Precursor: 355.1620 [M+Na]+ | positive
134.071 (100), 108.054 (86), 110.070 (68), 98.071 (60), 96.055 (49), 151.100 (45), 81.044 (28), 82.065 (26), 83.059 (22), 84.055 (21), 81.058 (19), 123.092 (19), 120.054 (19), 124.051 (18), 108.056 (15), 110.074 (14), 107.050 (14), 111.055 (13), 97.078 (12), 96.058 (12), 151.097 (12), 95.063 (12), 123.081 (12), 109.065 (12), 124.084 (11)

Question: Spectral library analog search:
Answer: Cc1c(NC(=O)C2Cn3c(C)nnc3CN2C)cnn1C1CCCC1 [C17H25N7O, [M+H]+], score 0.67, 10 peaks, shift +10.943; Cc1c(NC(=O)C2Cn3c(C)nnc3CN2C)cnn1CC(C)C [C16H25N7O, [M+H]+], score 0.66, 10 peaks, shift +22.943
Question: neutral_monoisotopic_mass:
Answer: 332.1736
Question: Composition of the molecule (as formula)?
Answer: C18H24N2O4
Question: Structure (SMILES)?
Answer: CC(C)NC(=O)c1ccc(NC(=O)CC2(C(=O)O)CCCC2)cc1
Question: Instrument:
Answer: Bruker timsTOF Pro 2
Question: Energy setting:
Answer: 60 eV
Question: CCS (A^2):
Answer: 196.9
